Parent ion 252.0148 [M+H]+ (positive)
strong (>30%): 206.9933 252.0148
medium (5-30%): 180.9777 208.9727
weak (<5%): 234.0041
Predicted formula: C11H9NO2S2. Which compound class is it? 1-benzothiophenes. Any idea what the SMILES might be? O=C1NCCSc2c1sc1ccc(O)cc21. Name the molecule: kb NB 142-70. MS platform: Orbitrap ID-X. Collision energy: 20% (normalized).
